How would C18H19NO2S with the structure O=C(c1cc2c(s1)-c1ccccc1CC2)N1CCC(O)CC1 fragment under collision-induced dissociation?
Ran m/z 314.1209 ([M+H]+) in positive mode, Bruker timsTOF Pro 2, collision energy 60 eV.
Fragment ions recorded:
• 213.0378[27] <C13H9OS+>
• 185.0425[21] <C12H9S+>
• 184.0347[25] <C12H8S+>
• 152.0627[46]
• 151.0545[3]
• 141.0703[100]
• 115.0548[15]
